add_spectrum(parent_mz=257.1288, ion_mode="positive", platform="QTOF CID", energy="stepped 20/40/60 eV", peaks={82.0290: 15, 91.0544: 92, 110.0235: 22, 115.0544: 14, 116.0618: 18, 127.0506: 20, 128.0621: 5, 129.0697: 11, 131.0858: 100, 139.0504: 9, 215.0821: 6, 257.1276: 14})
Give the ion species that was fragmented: [M+H]+. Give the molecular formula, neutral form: C15H16N2O2. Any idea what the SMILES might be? Cc1cc(C(=O)NC(c2ccccc2)C2CC2)on1.
